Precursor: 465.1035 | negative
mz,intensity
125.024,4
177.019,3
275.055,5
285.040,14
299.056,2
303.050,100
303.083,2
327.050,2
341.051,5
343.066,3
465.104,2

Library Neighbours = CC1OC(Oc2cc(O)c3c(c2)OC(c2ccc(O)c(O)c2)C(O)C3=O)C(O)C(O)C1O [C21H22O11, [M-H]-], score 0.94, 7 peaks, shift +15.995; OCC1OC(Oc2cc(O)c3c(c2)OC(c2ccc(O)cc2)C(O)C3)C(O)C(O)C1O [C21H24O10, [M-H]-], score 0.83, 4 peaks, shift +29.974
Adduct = [M-H]-
Neutral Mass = 466.1111
Formula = C21H22O12
Np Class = Shikimates and Phenylpropanoids; Flavonoids
Name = Taxifolin 7-glucoside
Smiles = O=C1c2c(O)cc(OC3OC(CO)C(O)C(O)C3O)cc2OC(c2ccc(O)c(O)c2)C1O
Reported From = Rhododendron prunifolium, Rhododendron bakeri
Instrument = Orbitrap ID-X
Collision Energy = NCE 20%
